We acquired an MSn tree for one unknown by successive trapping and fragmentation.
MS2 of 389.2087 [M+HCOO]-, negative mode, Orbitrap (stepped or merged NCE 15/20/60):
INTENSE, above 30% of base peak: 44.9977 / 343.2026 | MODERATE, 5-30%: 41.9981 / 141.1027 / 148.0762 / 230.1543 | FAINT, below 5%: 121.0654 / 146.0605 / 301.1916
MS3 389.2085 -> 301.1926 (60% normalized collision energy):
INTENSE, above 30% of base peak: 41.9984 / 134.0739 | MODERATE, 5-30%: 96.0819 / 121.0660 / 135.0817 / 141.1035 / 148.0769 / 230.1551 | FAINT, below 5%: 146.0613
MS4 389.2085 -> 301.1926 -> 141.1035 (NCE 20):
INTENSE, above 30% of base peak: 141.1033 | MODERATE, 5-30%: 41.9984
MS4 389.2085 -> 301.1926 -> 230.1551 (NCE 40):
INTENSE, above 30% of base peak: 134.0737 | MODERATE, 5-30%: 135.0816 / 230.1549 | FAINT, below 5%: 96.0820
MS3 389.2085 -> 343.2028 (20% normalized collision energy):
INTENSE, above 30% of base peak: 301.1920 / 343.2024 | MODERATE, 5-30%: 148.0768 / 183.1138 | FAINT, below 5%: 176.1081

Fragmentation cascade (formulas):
C21H29N2O5- -(C3H4O3)-> C18H25N2O2- -(C11H12O)-> C7H13N2O-
C21H29N2O5- -(C3H4O3)-> C18H25N2O2- -(C3H5NO)-> C15H20NO-
C21H29N2O5- -(CH2O2)-> C20H27N2O3-
Formula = C20H28N2O3
Smiles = CCc1cccc2c1OCCC2NC(=O)C1(NC(C)=O)CCCCC1
